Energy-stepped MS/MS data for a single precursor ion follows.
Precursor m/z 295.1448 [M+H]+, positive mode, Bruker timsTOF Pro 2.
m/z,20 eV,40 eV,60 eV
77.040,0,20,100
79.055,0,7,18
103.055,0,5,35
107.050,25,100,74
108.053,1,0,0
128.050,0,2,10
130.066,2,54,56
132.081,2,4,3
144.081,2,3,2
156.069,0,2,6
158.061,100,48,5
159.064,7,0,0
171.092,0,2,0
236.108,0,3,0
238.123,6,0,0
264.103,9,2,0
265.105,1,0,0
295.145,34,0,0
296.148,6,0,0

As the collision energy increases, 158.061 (C10H8NO+) gives way to 77.040 (C6H5+) as the dominant ion.
{"fragments": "158.061 C10H8NO+, 130.066 C9H8N+, 128.050 C9H6N+, 107.050 C7H7O+, 103.055 C8H7+, 79.055 C6H7+, 77.040 C6H5+", "formula": "C18H18N2O2", "smiles": "c1cn(C)c2cccc(C(=O)N(C)Cc3cccc(O)c3)c12"}
